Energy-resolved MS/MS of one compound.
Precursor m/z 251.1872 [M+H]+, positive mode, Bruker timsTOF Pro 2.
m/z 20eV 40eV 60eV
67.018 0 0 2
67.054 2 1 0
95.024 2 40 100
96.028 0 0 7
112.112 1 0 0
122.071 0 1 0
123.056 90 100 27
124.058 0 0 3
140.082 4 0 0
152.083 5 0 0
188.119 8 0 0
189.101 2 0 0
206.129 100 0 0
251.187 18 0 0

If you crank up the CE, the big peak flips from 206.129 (C11H16N3O+) to 95.024 (C4H3N2O+).
1. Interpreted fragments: 206.129 C11H16N3O+, 123.056 C6H7N2O+, 95.024 C4H3N2O+
2. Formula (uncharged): C13H22N4O
3. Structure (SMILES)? CCn1ccc(C(=O)NCC(C2CC2)N(C)C)n1
